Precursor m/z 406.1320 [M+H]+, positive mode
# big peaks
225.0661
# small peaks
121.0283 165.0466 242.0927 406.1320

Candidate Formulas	C23H20ClN3O2 (+0.8 ppm), C15H24ClN5O4S (+2.4 ppm), C15H18F3N5O5 (-3.2 ppm), C11H24ClN5O9 (-3.8 ppm); 74 CHNOPSFCl formulas within 5 ppm
Formula	C23H20ClN3O2
Fragments	225.0661 C13H9N2O2+
Smiles	O=C(NCC1(c2ccc(Cl)cc2)CC1)c1ccc(NC(=O)c2ccncc2)cc1
Instrument	Orbitrap ID-X
Collision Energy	NCE 20%
